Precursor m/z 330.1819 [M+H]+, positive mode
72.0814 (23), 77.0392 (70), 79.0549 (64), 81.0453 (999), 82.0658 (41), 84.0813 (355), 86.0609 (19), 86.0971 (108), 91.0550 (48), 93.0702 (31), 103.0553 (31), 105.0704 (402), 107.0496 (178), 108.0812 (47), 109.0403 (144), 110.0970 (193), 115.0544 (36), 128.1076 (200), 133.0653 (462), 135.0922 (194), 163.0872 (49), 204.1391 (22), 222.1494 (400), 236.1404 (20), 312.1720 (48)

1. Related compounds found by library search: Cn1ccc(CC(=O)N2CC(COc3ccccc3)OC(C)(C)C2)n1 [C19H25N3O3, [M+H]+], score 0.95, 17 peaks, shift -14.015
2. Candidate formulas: C9H25FN7O3P (+1.7 ppm), C18H23N3O3 (+2.1 ppm), C12H24N7O2P (+5.2 ppm), C18H26ClF2N (+7.4 ppm); 35 CHNOPSFCl formulas within 10 ppm
3. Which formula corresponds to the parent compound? C18H23N3O3
4. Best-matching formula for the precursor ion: C18H24N3O3+
5. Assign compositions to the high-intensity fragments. 222.1494 C13H20NO2+, 133.0653 C9H9O+, 105.0704 C8H9+, 84.0813 C5H10N+, 81.0453 C4H5N2+
6. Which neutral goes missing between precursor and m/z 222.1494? C5H4N2O
7. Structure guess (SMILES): CC1(C)CN(C(=O)Cc2ccn[nH]2)CC(COc2ccccc2)O1
8. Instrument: Bruker timsTOF Pro 2
9. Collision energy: 40 eV
10. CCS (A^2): 183.8
